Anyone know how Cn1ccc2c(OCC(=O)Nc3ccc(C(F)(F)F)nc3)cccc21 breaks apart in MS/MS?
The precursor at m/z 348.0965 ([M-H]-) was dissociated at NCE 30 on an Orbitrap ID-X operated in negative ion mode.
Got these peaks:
Large (>30%): 290.092 [C15H11F3N3-]; 162.017; 146.061 [C9H8NO-]. Medium (5-30%): 348.098 [C17H13F3N3O2-]; 201.028 [C8H4F3N2O-]; 161.033 [C6H4F3N2-]. Small (<5%): 146.023 [C6H3F3N-].
